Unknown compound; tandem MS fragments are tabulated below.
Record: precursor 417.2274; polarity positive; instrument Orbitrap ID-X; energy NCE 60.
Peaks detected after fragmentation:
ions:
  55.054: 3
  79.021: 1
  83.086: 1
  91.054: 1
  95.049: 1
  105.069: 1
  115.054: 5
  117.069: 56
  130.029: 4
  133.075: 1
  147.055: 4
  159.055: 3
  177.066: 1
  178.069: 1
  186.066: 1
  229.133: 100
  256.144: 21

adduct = [M+H]+
neutral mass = 416.2212
precursor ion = C25H29N4O2+
fragments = 256.144 C15H18N3O+; 147.055 C8H7N2O+; 130.029 C8H4NO+; 117.069 C9H9+; 115.054 C9H7+
formula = C25H28N4O2
rdbe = 14
groups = amide; aniline nitrogen; benzene ring
name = 2-[4-(AZEPAN-1-YL)-1-OXO-1,2-DIHYDROPHTHALAZIN-2-YL]-N-(2,3-DIHYDRO-1H-INDEN-1-YL)ACETAMIDE
smiles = O=C(Cn1nc(N2CCCCCC2)c2ccccc2c1=O)NC1CCc2ccccc21
